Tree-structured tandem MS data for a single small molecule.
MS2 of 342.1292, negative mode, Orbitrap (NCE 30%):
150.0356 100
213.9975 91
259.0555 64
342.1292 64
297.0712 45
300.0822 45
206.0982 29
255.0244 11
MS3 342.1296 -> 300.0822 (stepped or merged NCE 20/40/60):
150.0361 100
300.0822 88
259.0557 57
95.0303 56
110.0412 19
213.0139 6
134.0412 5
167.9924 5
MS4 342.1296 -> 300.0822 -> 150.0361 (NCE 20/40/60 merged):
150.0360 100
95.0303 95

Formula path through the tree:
C15H21FN3O3S- -(C3H6)-> C12H15FN3O3S- -(C4H10N2O2S)-> C8H5FNO-
1. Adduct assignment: [M-H]-
2. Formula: C15H22FN3O3S
3. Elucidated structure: CN(C)C(=O)CNc1ccc(F)cc1S(=O)(=O)NC1CC(C)C1
